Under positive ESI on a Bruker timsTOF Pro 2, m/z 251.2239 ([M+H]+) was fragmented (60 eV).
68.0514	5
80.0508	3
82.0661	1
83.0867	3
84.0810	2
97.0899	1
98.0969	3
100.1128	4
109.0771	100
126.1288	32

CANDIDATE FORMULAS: C11H27FN4O (-1.1 ppm), C14H26N4 (+3.5 ppm)
FORMULA: C14H26N4
SMILES: Cc1n[nH]c(C)c1CNCCN1CCCC(C)C1
